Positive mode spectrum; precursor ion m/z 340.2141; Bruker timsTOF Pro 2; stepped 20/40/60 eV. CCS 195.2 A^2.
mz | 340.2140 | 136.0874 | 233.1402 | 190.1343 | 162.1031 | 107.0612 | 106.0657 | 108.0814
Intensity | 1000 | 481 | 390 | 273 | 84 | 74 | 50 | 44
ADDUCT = [M+H]+
FORMULA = C19H25N5O
GROUPS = amide, aniline nitrogen, pyridine, piperidine, pyrimidine
SMILES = N1(c2cc(C)nc(C)n2)CCC(NC(=O)c2cccc(CC)n2)CC1
